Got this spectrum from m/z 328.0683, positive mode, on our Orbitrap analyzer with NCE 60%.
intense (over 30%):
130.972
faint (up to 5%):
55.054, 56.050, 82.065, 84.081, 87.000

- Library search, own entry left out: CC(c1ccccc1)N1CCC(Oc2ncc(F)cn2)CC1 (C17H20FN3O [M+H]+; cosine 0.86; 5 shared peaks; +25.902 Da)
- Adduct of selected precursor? [M+H]+
- Neutral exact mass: 327.0608
- What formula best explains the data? C14H15ClFN3OS
- Product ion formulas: 130.972 C5H4ClS+
- Present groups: tertiary amine; piperidine; thiophene; pyrimidine; aryl fluoride; aryl chloride
- SMILES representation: Fc1cnc(OC2CCN(Cc3ccc(Cl)s3)CC2)nc1
